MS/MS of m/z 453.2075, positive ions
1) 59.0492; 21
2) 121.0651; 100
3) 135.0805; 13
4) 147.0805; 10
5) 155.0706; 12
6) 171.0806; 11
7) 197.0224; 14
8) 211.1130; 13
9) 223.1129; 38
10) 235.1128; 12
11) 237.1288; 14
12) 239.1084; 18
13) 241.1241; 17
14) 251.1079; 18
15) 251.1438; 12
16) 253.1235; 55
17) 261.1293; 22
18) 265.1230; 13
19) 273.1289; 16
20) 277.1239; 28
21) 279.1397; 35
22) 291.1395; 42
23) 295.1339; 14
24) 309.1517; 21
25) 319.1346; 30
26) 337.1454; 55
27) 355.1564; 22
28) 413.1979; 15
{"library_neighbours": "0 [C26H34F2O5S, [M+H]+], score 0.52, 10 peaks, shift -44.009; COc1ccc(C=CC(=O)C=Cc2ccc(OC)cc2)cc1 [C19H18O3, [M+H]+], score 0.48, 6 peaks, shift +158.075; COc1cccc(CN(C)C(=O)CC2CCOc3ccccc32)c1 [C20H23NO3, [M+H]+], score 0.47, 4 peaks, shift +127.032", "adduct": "[M+H]+", "formula": "C24H30F2O6", "class": "Steroids and steroid derivatives / Hydroxysteroids", "groups": "ketone; alcohol; steroid-type tetracycle", "name": "Fluocinolone acetonide", "smiles": "CC1(C)OC2CC3C4CC(F)C5=CC(=O)C=CC5(C)C4(F)C(O)CC3(C)C2(C(=O)CO)O1", "instrument": "Orbitrap ID-X", "collision_energy": "NCE 20"}
